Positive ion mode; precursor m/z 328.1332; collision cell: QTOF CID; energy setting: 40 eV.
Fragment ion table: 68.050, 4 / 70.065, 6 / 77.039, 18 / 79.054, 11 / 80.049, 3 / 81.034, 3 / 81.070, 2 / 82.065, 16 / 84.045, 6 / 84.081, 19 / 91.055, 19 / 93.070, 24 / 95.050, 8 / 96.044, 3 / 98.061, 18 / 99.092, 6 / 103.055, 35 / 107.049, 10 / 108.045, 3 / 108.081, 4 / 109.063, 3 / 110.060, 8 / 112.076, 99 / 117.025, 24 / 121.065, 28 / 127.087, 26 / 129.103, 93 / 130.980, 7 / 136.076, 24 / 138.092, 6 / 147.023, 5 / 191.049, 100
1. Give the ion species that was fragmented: [M+H]+
2. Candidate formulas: C14H21N3O4S (+2.0 ppm), C13H26ClNO4S (-3.6 ppm), C17H17F4NO (+4.0 ppm), C15H22NO5P (+7.2 ppm), C10H23ClN5O3P (+9.8 ppm); 50 CHNOPSFCl formulas within 10 ppm
3. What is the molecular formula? C14H21N3O4S
4. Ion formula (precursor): C14H22N3O4S+
5. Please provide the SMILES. CN1CC(NS(=O)(=O)N2CCCC2c2ccco2)CCC1=O
